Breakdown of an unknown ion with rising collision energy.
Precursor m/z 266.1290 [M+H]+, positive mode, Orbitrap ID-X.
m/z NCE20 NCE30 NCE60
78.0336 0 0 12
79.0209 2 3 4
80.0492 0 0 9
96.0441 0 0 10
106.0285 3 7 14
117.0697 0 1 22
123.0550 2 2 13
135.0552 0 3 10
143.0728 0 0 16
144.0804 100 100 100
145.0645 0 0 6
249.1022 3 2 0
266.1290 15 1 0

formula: C16H15N3O
name: Nicotredole
smiles: [nH]1cc(CCNC(=O)c2cccnc2)c2ccccc12
